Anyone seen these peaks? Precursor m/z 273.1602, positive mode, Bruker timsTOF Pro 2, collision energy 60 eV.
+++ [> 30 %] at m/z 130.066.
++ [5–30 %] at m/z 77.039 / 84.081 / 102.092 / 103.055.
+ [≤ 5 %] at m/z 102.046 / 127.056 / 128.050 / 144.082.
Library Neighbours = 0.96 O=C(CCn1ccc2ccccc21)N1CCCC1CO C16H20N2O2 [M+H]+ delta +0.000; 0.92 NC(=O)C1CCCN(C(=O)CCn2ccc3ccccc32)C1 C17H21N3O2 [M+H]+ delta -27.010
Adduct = [M+H]+
Neutral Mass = 272.1525
Candidate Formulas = C7H22FN6O2P (+1.2 ppm), C16H20N2O2 (+1.6 ppm), C13H21FN2O3 (-2.6 ppm), C15H25ClO2 (-5.1 ppm); 13 CHNOPSFCl formulas within 10 ppm
Formula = C16H20N2O2
Diagnostic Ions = 77.039 = phenyl
Smiles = O=C(CCc1ccc2[nH]ccc2c1)N1CCCC1CO
